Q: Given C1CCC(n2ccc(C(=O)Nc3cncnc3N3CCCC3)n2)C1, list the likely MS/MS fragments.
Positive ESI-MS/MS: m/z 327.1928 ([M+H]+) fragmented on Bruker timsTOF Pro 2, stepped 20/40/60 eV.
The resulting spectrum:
69.045;0.134 (C3H5N2+)
95.025;0.209 (C4H3N2O+)
137.047;0.038 (C5H5N4O+)
149.046;0.137 (C6H5N4O+)
163.088;0.137 (C9H11N2O+)
165.114;0.028 (C8H13N4+)
191.093;0.359 (C9H11N4O+)
327.194;1.000 (C17H23N6O+)
CCS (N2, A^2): 181.4
